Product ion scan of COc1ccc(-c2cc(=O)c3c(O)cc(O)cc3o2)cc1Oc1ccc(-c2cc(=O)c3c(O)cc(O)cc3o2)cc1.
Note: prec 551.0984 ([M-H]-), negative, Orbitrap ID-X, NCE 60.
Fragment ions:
| Peak m/z | Intensity |
| :-: | :-: |
| 255.0289 | 100 |
| 535.0648 | 40 |
| 283.0236 | 34 |
| 151.0034 | 20 |
| 536.0721 | 16 |
| 467.0753 | 15 |
| 468.0825 | 14 |
| 252.0418 | 12 |
| 269.0442 | 11 |
| 268.0368 | 8 |
| 385.0697 | 8 |
| 107.0136 | 8 |
| 519.0701 | 8 |
| 284.0314 | 7 |
| 239.0339 | 7 |
| 227.0342 | 6 |
| 285.0390 | 5 |
| 211.0395 | 5 |
| 65.0030 | 4 |
| 479.0762 | 4 |
